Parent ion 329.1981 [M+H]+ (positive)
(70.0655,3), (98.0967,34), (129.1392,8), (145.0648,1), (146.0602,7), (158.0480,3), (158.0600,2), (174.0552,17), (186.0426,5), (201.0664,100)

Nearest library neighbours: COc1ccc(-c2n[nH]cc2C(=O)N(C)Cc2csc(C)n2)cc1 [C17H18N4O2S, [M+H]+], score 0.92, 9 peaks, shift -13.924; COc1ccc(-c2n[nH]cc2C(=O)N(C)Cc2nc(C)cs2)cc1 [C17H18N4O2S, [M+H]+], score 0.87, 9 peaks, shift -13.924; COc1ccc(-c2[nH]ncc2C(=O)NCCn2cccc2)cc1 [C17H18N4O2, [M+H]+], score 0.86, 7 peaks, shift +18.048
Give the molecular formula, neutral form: C18H24N4O2
Q: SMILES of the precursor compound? COc1ccc(-c2n[nH]cc2C(=O)N(C)C2CCN(C)CC2)cc1
Library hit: 3-(4-methoxyphenyl)-N-methyl-N-(1-methylpiperidin-4-yl)-1H-pyrazole-4-carboxamide
Instrument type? Bruker timsTOF Pro 2
Energy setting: 40 eV
CCS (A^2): 180.4
